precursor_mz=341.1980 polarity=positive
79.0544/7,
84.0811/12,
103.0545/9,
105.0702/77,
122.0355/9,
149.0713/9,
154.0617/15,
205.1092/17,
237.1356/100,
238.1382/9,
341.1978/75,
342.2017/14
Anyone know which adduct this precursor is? [M+H]+
Mass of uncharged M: 340.1899
Formulas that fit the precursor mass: C19H24N4O2 (+2.3 ppm), C17H29N2O3P (-2.5 ppm), C15H32O6S (-3.6 ppm); 37 CHNOPSFCl formulas within 10 ppm
Top-ranked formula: C19H24N4O2
Formula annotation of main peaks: 237.1356 C11H17N4O2+, 205.1092 C10H13N4O+, 105.0702 C8H9+
Any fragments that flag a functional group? 84.0811 = tetrahydropyridinium (piperidine type)
Predicted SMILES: COC(=O)c1ccc(NC2CCN(C(C)c3ccccc3)CC2)nn1
MS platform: Bruker timsTOF Pro 2
CE: 20/40/60 eV combined
Collision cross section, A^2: 180.1
